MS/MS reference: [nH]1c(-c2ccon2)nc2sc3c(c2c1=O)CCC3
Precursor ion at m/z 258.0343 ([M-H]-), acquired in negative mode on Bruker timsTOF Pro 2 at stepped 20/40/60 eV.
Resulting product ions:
high (> 30 %): 258.035 [C12H8N3O2S-]; 230.039 [C11H8N3OS-]; 216.023 [C10H6N3OS-]. mid (5–30 %): 214.006; 68.016 [C3H2NO-]. low (≤ 5 %): 163.033 [C8H7N2S-]; 163.028.
